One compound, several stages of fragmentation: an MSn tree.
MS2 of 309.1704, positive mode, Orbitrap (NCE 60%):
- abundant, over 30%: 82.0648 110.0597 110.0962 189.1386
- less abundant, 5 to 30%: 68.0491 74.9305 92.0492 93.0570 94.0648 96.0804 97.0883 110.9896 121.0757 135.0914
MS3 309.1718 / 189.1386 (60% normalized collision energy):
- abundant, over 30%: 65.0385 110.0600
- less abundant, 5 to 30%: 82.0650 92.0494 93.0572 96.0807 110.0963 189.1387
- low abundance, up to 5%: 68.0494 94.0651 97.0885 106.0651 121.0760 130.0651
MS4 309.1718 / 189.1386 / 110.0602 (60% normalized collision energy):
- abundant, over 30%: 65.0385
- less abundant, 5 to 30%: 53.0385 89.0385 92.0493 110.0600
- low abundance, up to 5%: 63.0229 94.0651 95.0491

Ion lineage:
C18H21N4O+, minus C6H4N2O gives C12H17N2+
1. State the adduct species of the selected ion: [M+H]+
2. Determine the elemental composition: C18H20N4O
3. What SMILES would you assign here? N#Cc1ccnc(OCC2CCN(Cc3cccnc3)CC2)c1
